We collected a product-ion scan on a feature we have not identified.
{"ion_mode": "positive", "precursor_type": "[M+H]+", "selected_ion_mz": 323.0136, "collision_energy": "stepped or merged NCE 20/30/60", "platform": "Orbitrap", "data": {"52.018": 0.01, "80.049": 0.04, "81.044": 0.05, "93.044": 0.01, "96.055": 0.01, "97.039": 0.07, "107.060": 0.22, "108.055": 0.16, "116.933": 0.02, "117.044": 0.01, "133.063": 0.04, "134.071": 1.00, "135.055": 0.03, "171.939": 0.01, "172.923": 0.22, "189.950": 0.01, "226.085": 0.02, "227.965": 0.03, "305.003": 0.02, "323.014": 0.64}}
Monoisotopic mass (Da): 322.0065. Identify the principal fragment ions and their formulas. 172.923 C5H2BrO2+, 134.071 C7H8N3+, 107.060 C6H7N2+. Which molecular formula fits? C12H11BrN4O2. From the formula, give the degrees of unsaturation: 9. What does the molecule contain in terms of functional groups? amide, aniline nitrogen, furan, aryl bromide. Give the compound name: 5-bromo-N-[1-(pyrazin-2-yl)azetidin-3-yl]furan-2-carboxamide. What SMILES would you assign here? O=C(NC1CN(c2cnccn2)C1)c1ccc(Br)o1.
